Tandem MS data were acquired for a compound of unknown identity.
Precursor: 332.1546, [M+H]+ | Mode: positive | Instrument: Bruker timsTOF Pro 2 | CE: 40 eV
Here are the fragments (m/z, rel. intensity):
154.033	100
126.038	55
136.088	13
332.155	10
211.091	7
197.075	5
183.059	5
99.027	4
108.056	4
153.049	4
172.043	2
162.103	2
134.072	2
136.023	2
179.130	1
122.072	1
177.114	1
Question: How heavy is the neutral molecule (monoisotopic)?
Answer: 331.1467
Question: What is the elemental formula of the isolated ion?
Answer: C16H22N5OS+
Question: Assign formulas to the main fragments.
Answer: 211.091 C10H15N2OS+, 197.075 C9H13N2OS+, 154.033 C7H8NOS+, 136.088 C7H10N3+, 126.038 C6H8NS+
Question: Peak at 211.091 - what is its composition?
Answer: C10H15N2OS+
Question: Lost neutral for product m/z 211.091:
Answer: C6H7N3
Question: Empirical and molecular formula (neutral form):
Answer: C16H21N5OS
Question: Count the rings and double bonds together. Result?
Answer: 9
Question: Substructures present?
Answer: amide, thiazole
Question: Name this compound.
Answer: 1-[5-(propan-2-yl)-1,3-thiazole-4-carbonyl]-4-(pyridazin-3-yl)-1,4-diazepane
Question: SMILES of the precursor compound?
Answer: n1ncccc1N1CCCN(C(=O)c2ncsc2C(C)C)CC1
